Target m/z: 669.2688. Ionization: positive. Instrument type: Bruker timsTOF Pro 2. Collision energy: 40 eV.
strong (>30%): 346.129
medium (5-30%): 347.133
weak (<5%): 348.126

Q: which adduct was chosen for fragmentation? [2M+Na]+
What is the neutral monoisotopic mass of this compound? 323.1401
Elemental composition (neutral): C16H22ClN3O2
Precursor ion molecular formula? C32H44Cl2N6NaO4+
